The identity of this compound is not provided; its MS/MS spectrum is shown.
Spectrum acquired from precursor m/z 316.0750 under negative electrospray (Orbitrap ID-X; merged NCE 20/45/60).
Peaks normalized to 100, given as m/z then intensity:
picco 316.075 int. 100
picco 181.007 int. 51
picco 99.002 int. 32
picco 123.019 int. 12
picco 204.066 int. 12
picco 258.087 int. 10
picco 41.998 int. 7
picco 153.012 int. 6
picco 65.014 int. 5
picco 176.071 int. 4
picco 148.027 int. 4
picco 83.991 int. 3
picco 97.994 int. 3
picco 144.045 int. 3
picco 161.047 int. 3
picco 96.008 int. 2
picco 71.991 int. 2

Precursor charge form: [M-H]-. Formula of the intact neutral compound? C15H15N3O3S. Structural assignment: COc1ccccc1N1CC(C(=O)Nc2nccs2)CC1=O. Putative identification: 1-(2-methoxyphenyl)-5-oxo-N-(1,3-thiazol-2-yl)-3-pyrrolidinecarboxamide.
